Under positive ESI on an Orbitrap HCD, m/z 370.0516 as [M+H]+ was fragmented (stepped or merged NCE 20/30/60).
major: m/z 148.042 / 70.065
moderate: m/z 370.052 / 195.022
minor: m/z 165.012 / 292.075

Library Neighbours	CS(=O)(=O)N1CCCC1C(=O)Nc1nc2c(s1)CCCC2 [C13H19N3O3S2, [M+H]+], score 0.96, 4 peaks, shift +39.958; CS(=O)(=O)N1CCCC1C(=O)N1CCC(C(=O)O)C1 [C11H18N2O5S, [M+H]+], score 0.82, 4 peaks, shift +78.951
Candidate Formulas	C17H18Cl2NO2P (-2.4 ppm), C11H14Cl2F5N3O (+2.5 ppm), C14H15N3O5S2 (-2.7 ppm); 72 CHNOPSFCl formulas within 5 ppm
Formula	C14H15N3O5S2
Diagnostic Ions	70.065 = pyrrolinium (proline/pyrrolidine immonium)
Smiles	CS(=O)(=O)N1CCCC1C(=O)Nc1nc2cc3c(cc2s1)OCO3
